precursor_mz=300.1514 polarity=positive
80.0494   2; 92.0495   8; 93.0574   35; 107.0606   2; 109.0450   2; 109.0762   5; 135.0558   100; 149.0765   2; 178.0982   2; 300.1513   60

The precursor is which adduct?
[M+H]+
Which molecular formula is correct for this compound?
C17H18FN3O
Exercise: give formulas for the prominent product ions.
135.0558 C7H7N2O+; 109.0762 C6H9N2+; 93.0574 C6H7N+; 92.0495 C6H6N+
Neutral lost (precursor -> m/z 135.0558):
C10H12FN
Which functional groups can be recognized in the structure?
urea, benzene ring, pyridine, aryl fluoride
Best-matching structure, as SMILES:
O=C(NCc1cccnc1)NC1CC(c2cccc(F)c2)C1
Instrument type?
Bruker timsTOF Pro 2
CE:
20/40/60 eV combined
CCS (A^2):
183.8
